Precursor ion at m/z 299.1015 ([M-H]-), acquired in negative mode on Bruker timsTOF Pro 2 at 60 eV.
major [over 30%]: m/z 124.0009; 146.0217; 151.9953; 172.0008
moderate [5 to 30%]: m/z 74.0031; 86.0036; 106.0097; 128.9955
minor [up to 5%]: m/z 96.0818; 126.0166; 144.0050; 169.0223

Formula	C14H15F3N2O2
Groups	amide; benzene ring; aryl fluoride
Smiles	O=C(Nc1cc(F)c(F)c(F)c1)C(=O)N1CCCCCC1
